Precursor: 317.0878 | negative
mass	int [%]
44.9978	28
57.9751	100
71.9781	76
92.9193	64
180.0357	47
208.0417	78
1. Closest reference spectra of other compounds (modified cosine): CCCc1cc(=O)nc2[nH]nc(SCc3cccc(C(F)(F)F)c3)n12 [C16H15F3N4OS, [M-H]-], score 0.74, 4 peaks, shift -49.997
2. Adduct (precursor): [M-H]-
3. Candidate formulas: C13H18O9 (0.0 ppm), C15H15FN4OS (+0.1 ppm), C8H23N4O3PS2 (+0.5 ppm), C10H10N10O3 (+4.2 ppm), C12H21F3O2S2 (+4.9 ppm); 34 CHNOPSFCl formulas within 5 ppm
4. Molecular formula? C15H15FN4OS
5. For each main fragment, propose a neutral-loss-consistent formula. 208.0417 C8H8N4OS-
6. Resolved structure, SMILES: CCCc1cc(=O)nc2[nH]nc(SCc3ccccc3F)n12
7. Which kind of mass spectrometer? Orbitrap ID-X
8. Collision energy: 60% (normalized)
